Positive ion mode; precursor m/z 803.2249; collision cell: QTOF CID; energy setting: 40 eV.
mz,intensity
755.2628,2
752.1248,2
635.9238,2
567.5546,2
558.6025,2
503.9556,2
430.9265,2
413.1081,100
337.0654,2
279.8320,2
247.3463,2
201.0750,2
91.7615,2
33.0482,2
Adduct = [2M+Na]+
Formula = C20H17F3N2O3
